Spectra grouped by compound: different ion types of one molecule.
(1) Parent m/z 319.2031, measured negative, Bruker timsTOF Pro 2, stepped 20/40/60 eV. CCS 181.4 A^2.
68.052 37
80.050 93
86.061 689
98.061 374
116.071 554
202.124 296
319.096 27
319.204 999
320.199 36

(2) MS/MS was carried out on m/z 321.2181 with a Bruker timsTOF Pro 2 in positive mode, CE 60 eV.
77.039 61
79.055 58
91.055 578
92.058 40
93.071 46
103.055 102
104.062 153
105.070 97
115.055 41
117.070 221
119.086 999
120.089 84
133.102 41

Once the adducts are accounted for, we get 320.2104 from 319.2031 as [M-H]-; 320.2108 from 321.2181 as [M+H]+.
Formula	C18H28N2O3
Fragments	from the [M+H]+ precursor, 119.086 C9H11+; 117.070 C9H9+; 104.062 C8H8+; 103.055 C8H7+; 91.055 C7H7+
Smiles	CCc1ccc(C(NC(=O)N2CCOC(CO)C2)C(C)C)cc1
